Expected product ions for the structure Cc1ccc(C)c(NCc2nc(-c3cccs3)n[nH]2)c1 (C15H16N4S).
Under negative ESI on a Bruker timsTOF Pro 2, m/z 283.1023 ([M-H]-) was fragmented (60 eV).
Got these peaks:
mz,intensity,formula
94.9959,999,
163.0211,106,C7H5N3S-
134.0060,91,
107.9910,75,
68.9802,73,
82.9959,53,C4H3S-
120.0812,49,C8H10N-
163.0166,28,
Ion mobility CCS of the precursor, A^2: 174.6
